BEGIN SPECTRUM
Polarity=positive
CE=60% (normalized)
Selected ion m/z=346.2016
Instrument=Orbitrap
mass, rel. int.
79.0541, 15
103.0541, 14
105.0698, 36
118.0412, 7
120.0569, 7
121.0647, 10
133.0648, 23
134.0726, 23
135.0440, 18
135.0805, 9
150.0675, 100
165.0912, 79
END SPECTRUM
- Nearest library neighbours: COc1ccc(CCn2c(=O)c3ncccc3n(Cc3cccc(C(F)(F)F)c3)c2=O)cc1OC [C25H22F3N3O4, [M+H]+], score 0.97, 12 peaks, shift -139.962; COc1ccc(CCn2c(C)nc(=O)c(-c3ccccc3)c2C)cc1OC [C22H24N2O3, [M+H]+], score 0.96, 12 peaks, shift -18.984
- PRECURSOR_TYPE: [M+H]+
- what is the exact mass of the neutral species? 345.1940
- Provide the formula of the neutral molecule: C20H27NO4
- Fragment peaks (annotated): 165.0912 C10H13O2+, 150.0675 C9H10O2+, 135.0440 C8H7O2+, 134.0726 C9H10O+, 133.0648 C9H9O+, 105.0698 C8H9+, 103.0541 C8H7+, 79.0541 C6H7+
- What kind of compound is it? Benzene and substituted derivatives / Methoxybenzenes
- SMILES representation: COc1ccc(CCNCC(O)COc2cccc(C)c2)cc1OC
- Title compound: Bevantolol
